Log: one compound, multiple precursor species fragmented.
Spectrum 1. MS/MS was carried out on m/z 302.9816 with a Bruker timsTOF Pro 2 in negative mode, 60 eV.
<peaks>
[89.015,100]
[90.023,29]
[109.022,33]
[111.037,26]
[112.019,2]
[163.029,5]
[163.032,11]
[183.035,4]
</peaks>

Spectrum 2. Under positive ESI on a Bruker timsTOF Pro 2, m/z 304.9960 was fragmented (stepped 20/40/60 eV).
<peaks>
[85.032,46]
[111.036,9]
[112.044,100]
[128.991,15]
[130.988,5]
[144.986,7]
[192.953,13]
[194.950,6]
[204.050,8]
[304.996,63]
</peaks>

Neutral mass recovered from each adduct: 303.9889 from 302.9816 as [M-H]-, 303.9887 from 304.9960 as [M+H]+.
Formula	C11H7ClF2N2O2S
Fragments	from the [M+H]+ precursor, 192.953 C6H3ClFO2S+, 111.036 C5H4FN2+
Smiles	c1cc(F)cc(Cl)c1S(=O)(=O)Nc1ncccc1F
